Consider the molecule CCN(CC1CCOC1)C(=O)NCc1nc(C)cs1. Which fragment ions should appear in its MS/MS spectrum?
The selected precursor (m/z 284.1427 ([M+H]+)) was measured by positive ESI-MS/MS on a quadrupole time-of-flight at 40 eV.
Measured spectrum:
| m/z | rel. int. | ion |
|---|---|---|
| 72.0033 | 26 |  |
| 83.0495 | 207 | C5H7O+ |
| 85.0108 | 22 |  |
| 86.0603 | 29 | C4H8NO+ |
| 112.0222 | 999 | C5H6NS+ |
| 130.1230 | 72 | C7H16NO+ |
| 155.0282 | 122 | C6H7N2OS+ |
CCS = 163.5
